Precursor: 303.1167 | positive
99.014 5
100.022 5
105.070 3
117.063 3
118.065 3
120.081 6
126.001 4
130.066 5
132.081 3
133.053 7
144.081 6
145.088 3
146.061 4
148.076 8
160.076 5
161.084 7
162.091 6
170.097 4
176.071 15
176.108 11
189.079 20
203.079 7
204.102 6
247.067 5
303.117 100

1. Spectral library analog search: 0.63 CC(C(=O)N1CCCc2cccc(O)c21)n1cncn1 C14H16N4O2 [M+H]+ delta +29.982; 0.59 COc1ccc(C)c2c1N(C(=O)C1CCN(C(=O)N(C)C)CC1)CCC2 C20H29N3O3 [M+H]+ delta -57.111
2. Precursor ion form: [M+H]+
3. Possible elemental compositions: C16H18N2O2S (+1.7 ppm), C13H19FN2O3S (-2.0 ppm), C10H23ClN2O4S (+9.0 ppm), C14H17F3N2S (+9.8 ppm); 49 CHNOPSFCl formulas within 10 ppm
4. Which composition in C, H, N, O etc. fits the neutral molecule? C16H18N2O2S
5. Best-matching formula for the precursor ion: C16H19N2O2S+
6. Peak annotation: 189.079 C11H11NO2+, 176.108 C11H14NO+, 176.071 C10H10NO2+, 161.084 C10H11NO+, 148.076 C9H10NO+
7. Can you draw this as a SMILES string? COc1ccc(C)c2c1N(C(=O)c1cnc(C)s1)CCC2
8. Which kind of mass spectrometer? Bruker timsTOF Pro 2
9. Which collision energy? stepped 20/40/60 eV
10. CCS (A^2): 169.3
